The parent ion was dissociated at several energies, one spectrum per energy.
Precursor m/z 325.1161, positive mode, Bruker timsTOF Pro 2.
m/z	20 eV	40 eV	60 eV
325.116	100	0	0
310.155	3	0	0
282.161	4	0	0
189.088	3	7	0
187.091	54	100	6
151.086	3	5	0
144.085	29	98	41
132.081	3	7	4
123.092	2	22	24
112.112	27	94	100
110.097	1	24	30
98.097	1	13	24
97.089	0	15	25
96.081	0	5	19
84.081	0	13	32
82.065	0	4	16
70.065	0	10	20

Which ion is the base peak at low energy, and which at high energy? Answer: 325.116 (C14H21N4OS2+) and 112.112 (C7H14N+), respectively.
1. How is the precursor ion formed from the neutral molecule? [M+H]+
2. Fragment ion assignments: 144.085 C7H14NS+, 112.112 C7H14N+, 110.097 C7H12N+, 98.097 C6H12N+, 97.089 C6H11N+, 96.081 C6H10N+, 84.081 C5H10N+, 82.065 C5H8N+
3. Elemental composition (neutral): C14H20N4OS2
4. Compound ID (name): 3-({[5-(2,4-dimethyl-1,3-thiazol-5-yl)-1,3,4-oxadiazol-2-yl]sulfanyl}methyl)-1-methylpiperidine
5. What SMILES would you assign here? Cc1nc(C)c(-c2nnc(SCC3CCCN(C)C3)o2)s1
